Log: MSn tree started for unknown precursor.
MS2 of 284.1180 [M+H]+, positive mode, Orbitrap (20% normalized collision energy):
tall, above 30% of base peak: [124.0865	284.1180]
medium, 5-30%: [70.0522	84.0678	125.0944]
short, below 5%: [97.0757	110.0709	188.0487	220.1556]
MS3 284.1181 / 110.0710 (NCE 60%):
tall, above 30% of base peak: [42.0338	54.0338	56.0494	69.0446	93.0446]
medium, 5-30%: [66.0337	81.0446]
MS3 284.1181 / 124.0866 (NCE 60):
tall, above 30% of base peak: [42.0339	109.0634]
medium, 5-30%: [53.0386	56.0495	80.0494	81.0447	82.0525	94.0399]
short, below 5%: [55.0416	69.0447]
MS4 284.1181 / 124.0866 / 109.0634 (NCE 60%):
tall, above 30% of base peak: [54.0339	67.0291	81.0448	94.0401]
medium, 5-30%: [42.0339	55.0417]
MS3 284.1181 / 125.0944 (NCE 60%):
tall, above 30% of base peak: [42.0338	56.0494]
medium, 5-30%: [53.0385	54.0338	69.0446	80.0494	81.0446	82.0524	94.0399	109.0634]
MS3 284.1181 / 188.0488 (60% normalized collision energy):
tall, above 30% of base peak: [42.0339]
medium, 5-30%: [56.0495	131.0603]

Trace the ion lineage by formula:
C11H18N5O2S+, minus C6H10N2O2S gives C5H8N3+
C11H18N5O2S+, minus C5H8N2O2S gives C6H10N3+, minus CH3 gives C5H7N3+
C11H18N5O2S+, minus C5H7N2O2S gives C6H11N3+
C11H18N5O2S+, minus C5H8N2 gives C6H10N3O2S+
{"formula": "C11H17N5O2S", "smiles": "CCc1nn(C)cc1NS(=O)(=O)c1c(C)cnn1C"}
